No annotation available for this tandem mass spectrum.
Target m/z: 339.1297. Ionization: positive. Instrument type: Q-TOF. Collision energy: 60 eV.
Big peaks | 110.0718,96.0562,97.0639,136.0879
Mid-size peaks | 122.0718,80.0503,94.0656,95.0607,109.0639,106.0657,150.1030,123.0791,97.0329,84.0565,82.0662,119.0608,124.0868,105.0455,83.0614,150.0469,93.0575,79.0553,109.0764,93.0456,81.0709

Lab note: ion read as [M+H]+, so M = 339.1297 - 1.0073 = 338.1224 Da.
Elemental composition C15H19FN4O2S (+3.4 ppm, RDBE 8), picked from 70 formulas within 10 ppm.
Explaining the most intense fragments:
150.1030 C8H12N3+, loss of C7H8FNO2S
124.0868 C6H10N3+, loss of C9H10FNO2S
122.0718 C6H8N3+, loss of C9H12FNO2S
119.0608 C7H7N2+, loss of C8H13FN2O2S
110.0718 C5H8N3+, loss of C10H12FNO2S
106.0657 C7H8N+, loss of C8H12FN3O2S
96.0562 C4H6N3+, loss of C11H14FNO2S
95.0607 C5H7N2+, loss of C10H13FN2O2S
84.0565 C3H6N3+, loss of C12H14FNO2S
Proposed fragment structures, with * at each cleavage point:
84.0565 *Nc1cc(*)[nH]n1
Compound: O=S(=O)(Nc1cc(C2CCCCCC2)[nH]n1)c1cncc(F)c1; Formula: C15H19FN4O2S
